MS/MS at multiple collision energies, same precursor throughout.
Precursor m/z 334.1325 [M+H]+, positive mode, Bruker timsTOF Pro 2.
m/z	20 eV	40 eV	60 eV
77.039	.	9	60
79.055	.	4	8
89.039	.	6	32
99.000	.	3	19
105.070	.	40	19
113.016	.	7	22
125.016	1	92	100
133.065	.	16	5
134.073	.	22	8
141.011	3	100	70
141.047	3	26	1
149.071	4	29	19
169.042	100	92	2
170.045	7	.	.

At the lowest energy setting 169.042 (C9H10ClO+) is the base peak; at the highest, 125.016 (C7H6Cl+) is.
Peak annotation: 169.042 C9H10ClO+, 149.071 C8H9N2O+, 141.047 C8H10Cl+, 141.011 C7H6ClO+, 133.065 C9H9O+, 125.016 C7H6Cl+, 113.016 C6H6Cl+, 105.070 C8H9+
Which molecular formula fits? C17H20ClN3O2
Structure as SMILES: CCOc1cc(Cl)ccc1CNC(=O)c1cc(C2CC2)n(C)n1
